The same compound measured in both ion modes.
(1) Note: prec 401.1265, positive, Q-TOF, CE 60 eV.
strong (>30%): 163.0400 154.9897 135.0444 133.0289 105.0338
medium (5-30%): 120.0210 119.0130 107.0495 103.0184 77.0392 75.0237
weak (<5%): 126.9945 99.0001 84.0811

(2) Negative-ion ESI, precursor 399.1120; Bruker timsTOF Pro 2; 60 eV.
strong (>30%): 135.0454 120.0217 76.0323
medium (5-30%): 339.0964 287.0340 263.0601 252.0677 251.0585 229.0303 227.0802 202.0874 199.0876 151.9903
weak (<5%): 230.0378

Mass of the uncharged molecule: 400.1192 from 401.1265 as [M+H]+; 400.1193 from 399.1120 as [M-H]-.
Molecular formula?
C21H21ClN2O4
Fragment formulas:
from the [M-H]- precursor, 252.0677 C15H10NO3-; 251.0585 C12H12ClN2O2-; 199.0876 C12H11N2O-; 135.0454 C8H7O2-; 76.0323 C6H4-
So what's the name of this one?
methyl 3-{[3-chloro-4-(piperidine-1-carbonyl)phenyl]carbamoyl}benzoate
Resolved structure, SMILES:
COC(=O)c1cccc(C(=O)Nc2ccc(C(=O)N3CCCCC3)c(Cl)c2)c1
